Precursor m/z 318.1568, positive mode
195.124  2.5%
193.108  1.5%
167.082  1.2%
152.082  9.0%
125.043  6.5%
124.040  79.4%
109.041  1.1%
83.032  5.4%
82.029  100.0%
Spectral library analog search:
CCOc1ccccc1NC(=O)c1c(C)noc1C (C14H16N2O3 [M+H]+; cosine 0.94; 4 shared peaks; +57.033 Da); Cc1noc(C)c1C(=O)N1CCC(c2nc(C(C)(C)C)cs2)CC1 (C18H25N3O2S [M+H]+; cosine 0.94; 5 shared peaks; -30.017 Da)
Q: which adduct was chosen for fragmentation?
[M+K]+
Formula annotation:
C15H25N3O2
Assigned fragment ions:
152.082 C7H10N3O+; 124.040 C6H6NO2+; 82.029 C4H4NO+
Structure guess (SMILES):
CCn1nc(C)c(CNC(=O)C(C)(O)C2CCC2)c1C
MS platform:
Bruker timsTOF Pro 2
CE:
40 eV
CCS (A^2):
173.7
